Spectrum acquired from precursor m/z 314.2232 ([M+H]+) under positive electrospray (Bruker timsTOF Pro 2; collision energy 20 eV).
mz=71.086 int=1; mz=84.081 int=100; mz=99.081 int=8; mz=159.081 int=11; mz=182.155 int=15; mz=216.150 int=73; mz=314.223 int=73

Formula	C19H27N3O
Fragments	216.150 C13H18N3+; 182.155 C11H20NO+; 99.081 C6H11O+; 84.081 C5H10N+
Diagnostic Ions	84.081 = tetrahydropyridinium (piperidine type)
Rdbe	8
Smiles	CC(C)(C)CC(=O)N1CCC(Nc2ccc(CC#N)cc2)CC1
